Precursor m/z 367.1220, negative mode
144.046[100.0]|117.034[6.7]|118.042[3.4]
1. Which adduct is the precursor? [M-H]-
2. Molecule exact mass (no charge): 368.1292
3. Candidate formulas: C21H21ClN2O2 (+0.3 ppm), C13H22ClF5N2O2 (+0.8 ppm), C19H26ClO3P (-4.2 ppm), C10H23ClF2N4O6 (+5.0 ppm); 104 CHNOPSFCl formulas within 10 ppm
4. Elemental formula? C21H21ClN2O2
5. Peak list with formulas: 144.046 C9H6NO-; 117.034 C8H5O-
6. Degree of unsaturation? 12
7. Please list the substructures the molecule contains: amide; methoxy; benzene ring; indole; aryl chloride
8. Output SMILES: COc1ccc2[nH]cc(CC(=O)NCC3(c4cccc(Cl)c4)CC3)c2c1
9. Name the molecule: N-{[1-(3-chlorophenyl)cyclopropyl]methyl}-2-(5-methoxy-1H-indol-3-yl)acetamide
10. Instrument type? Bruker timsTOF Pro 2
11. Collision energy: 60 eV
12. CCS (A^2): 185.8
